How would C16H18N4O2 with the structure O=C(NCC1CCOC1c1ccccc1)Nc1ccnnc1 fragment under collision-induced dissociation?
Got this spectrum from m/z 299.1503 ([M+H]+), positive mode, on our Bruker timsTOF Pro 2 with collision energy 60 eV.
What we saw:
Dominant [30-100%] at m/z 96.056.
Intermediate [5-30%] at m/z 122.035,128.063.
Minor [0-5%] at m/z 69.046,91.055.
